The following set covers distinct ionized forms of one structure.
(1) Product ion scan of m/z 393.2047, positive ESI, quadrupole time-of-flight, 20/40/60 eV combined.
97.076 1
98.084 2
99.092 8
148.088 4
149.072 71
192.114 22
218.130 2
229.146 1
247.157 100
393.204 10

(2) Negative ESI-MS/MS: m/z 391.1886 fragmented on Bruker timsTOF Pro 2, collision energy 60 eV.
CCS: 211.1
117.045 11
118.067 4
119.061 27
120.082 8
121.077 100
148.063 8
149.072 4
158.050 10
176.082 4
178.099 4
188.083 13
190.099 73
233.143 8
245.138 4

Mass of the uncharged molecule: 392.1974 from 393.2047 as [M+H]+, 392.1959 from 391.1886 as [M-H]-.
Empirical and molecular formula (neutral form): C21H24N6O2. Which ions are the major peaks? from the [M+H]+ precursor, 247.157 C13H19N4O+, 192.114 C10H14N3O+, 149.072 C8H9N2O+, 148.088 C8H10N3+, 99.092 C5H11N2+. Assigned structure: O=C(c1[nH]nc2c1CCCC2)N1CCN(Cc2nc(-c3ccccc3)no2)CC1.
